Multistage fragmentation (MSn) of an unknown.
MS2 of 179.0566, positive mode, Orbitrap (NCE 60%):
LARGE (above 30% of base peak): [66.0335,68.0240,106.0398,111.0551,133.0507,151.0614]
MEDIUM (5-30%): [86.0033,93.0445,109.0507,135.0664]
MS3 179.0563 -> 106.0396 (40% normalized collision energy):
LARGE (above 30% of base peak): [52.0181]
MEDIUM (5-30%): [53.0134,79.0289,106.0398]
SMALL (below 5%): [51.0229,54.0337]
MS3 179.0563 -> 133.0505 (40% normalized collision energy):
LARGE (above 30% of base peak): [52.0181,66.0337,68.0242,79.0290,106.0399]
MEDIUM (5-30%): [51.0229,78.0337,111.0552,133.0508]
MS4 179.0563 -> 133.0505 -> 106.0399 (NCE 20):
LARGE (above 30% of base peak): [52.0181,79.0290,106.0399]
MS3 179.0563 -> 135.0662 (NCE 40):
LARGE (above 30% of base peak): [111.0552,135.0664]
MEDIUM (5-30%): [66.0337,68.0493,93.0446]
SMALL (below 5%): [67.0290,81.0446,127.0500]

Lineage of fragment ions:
C7H7N4O2+ -(CH2O2)-> C6H5N4+ -(CHN)-> C5H4N3+
C7H7N4O2+ -(CO2)-> C6H7N4+
Question: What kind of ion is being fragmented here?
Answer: [M+H]+
Question: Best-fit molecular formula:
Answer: C7H6N4O2
Question: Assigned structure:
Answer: Cc1nc2ncnn2cc1C(=O)O
